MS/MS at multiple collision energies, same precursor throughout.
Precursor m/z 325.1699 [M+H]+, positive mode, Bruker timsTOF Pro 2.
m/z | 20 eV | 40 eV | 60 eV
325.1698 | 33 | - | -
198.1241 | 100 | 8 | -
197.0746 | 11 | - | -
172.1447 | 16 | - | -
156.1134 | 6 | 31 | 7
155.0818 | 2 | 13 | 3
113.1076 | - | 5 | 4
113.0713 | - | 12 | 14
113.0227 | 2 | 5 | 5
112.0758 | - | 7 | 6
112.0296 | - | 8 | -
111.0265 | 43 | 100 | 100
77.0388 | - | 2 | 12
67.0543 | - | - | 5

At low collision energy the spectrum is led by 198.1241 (C9H16N3O2+); at high energy, 111.0265 (C6H7S+) takes over.
What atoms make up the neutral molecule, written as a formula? C15H24N4O2S. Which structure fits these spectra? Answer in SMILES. CC(=O)N1CCN(CCNC(=O)NCc2sccc2C)CC1.
